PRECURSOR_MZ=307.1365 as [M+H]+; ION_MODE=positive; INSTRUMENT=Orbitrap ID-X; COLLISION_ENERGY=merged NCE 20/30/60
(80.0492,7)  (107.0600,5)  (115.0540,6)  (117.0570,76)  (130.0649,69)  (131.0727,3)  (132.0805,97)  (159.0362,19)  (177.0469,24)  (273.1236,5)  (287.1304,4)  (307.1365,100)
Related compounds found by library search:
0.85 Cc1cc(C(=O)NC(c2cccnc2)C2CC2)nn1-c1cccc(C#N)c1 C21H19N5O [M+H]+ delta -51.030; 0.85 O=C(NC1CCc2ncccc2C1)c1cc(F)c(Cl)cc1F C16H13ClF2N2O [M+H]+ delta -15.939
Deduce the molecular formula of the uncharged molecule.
C15H16F2N4O
Label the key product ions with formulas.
159.0362 C6H5F2N2O+, 132.0805 C9H10N+, 130.0649 C9H8N+, 115.0540 C9H7+, 80.0492 C5H6N+
Candidate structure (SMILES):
Cn1nc(C(=O)NC(c2cccnc2)C2CC2)cc1C(F)F
